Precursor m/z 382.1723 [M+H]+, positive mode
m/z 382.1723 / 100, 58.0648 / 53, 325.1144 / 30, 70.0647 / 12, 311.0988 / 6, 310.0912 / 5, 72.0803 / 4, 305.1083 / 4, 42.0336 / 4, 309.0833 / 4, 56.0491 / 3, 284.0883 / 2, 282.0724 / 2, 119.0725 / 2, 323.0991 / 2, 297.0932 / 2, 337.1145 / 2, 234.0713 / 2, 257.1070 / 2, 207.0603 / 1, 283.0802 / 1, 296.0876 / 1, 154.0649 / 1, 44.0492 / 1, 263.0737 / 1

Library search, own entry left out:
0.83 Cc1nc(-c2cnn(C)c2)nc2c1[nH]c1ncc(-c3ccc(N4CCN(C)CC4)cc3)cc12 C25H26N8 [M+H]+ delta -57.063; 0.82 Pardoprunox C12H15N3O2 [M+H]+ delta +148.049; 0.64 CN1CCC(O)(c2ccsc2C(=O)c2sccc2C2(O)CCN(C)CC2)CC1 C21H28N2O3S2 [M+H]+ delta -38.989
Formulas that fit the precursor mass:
C22H21F2N3O (-0.6 ppm), C16H29ClFN3O2S (-0.7 ppm), C17H19N9O2 (-3.0 ppm), C14H28FN5O2S2 (-4.8 ppm); 39 CHNOPSFCl formulas within 5 ppm
Which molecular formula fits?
C22H21F2N3O
Which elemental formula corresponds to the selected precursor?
C22H22F2N3O+
Annotated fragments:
325.1144 C19H15F2N2O+, 311.0988 C18H13F2N2O+, 310.0912 C18H12F2N2O+, 70.0647 C4H8N+, 58.0648 C3H8N+
What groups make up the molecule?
phenol; tertiary amine; aniline nitrogen; benzene ring; pyridine; piperazine; aryl fluoride
Structure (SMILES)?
CN1CCN(c2ccc(-c3ccncc3-c3cc(F)c(O)c(F)c3)cc2)CC1
Instrument:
Orbitrap ID-X, MSn scans merged into one pseudo-MS2
Energy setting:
merged NCE 20/40/45/60
